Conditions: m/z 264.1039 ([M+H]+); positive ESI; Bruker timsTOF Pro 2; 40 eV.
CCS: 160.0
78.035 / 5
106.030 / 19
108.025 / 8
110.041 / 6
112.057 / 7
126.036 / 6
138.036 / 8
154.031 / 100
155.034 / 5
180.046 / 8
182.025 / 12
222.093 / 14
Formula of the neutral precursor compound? C14H14FNO3
Which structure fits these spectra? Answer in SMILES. O=C(CC1C=CCC1)Nc1cc(C(=O)O)ccc1F
